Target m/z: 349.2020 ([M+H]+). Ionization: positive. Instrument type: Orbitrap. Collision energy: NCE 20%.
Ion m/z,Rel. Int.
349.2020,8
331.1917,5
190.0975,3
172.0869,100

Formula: C21H24N4O
Groups: alcohol, secondary amine, benzene ring, pyridine, pyrazole
Smiles: Cn1cc(CNCC2(O)CCCc3ccccc32)c(-c2ccncc2)n1
